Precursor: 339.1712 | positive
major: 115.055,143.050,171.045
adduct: [M+H]+
formula: C20H22N2O3
fragments: 171.045 C11H7O2+; 143.050 C10H7O+; 115.055 C9H7+
rdbe: 11
smiles: O=C(c1cccc(-c2ccoc2)c1)N1CCC(N2CCCC2=O)CC1
instrument: Bruker timsTOF Pro 2
collision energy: 40 eV
ccs: 182.9
